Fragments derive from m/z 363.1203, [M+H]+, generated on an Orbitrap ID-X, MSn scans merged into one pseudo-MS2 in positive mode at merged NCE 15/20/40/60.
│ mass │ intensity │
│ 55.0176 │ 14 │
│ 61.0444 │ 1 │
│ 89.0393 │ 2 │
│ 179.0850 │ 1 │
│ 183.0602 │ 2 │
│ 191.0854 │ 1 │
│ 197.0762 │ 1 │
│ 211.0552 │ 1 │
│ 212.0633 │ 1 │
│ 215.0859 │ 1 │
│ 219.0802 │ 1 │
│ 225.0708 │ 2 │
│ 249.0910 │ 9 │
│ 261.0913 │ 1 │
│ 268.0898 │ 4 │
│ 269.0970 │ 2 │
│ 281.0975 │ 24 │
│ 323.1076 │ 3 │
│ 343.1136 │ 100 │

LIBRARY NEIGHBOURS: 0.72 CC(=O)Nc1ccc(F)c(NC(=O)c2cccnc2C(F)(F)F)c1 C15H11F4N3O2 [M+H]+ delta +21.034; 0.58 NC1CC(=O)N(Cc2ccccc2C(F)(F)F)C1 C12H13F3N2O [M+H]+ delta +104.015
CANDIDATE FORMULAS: C20H17F3O3 (+0.1 ppm), C12H28Cl2N4S2 (-0.6 ppm), C12H19ClF4N4O2 (-0.7 ppm), C18H14N6O3 (+0.8 ppm), C15H20F6OS (-2.4 ppm); 57 CHNOPSFCl formulas within 5 ppm
FORMULA: C20H17F3O3
FRAGMENTS: 343.1136 C20H17F2O3+; 281.0975 C18H14FO2+; 55.0176 C3H3O+
RDBE: 11
SMILES: O=C1CCCC2=C1C(c1ccccc1C(F)(F)F)C1=C(CCCC1=O)O2
